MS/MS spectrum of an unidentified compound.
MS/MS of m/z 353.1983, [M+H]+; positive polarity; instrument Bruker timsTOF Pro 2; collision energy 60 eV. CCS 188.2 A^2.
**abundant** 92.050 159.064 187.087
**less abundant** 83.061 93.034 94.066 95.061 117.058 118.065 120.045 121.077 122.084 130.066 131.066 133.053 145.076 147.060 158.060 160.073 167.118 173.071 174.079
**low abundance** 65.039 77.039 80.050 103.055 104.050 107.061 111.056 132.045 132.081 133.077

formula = C20H24N4O2
smiles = C1(c2nc3ccc(NCC4CCCOC4c4ccnn4C)cc3o2)CC1
